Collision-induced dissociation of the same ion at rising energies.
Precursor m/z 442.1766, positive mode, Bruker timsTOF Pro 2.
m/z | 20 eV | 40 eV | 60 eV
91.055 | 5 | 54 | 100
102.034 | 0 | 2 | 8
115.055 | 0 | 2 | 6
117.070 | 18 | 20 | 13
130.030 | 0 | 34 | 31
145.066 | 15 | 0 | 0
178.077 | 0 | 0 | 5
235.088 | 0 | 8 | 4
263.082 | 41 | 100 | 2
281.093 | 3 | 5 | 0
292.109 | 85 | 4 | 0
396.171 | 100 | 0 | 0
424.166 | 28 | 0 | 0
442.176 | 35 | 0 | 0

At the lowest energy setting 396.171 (C25H22N3O2+) is the base peak; at the highest, 91.055 (C7H7+) is.
- Which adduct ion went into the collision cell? [M+H]+
- Which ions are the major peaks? 424.166 C26H22N3O3+, 396.171 C25H22N3O2+, 292.109 C17H14N3O2+, 263.082 C16H11N2O2+, 145.066 C10H9O+, 130.030 C8H4NO+, 117.070 C9H9+, 91.055 C7H7+
- Neutral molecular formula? C26H23N3O4
- Canonical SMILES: c1cccc(Cn2nc(C(=O)NCC(C(=O)O)c3ccc(C)cc3)c3ccccc3c2=O)c1
